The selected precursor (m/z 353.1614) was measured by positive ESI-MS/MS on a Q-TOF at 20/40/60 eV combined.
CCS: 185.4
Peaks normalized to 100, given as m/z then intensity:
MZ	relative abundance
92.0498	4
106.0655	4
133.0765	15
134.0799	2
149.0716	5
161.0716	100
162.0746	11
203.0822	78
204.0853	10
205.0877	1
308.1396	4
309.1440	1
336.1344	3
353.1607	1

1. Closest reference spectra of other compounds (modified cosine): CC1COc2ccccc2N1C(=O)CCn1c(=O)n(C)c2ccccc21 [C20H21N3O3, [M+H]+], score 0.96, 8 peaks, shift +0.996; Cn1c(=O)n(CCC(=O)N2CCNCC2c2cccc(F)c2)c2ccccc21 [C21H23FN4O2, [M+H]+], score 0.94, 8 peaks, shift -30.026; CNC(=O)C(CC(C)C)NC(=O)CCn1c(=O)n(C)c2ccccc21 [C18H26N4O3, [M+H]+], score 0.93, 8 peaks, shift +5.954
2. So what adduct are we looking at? [M+H]+
3. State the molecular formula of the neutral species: C19H20N4O3
4. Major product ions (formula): 203.0822 C11H11N2O2+, 161.0716 C9H9N2O+, 133.0765 C8H9N2+
5. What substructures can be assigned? amide; benzene ring; imidazole
6. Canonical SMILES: Cn1c(=O)n(CCC(=O)NC(C(N)=O)c2ccccc2)c2ccccc21
7. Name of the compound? N-[carbamoyl(phenyl)methyl]-3-(3-methyl-2-oxo-2,3-dihydro-1H-1,3-benzodiazol-1-yl)propanamide
